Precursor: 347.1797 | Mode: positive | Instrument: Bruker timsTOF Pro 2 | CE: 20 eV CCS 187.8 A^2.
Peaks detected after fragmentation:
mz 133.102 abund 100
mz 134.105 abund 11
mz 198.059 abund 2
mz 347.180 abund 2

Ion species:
[M+H]+
Determine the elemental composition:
C19H26N2O2S
Groups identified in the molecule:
secondary amine; aniline nitrogen; sulfonamide; benzene ring
Can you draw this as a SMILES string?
Cc1cc(C)c(CNC(C)c2cccc(NS(C)(=O)=O)c2)cc1C
Proper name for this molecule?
N-[3-(1-{[(2,4,5-trimethylphenyl)methyl]amino}ethyl)phenyl]methanesulfonamide
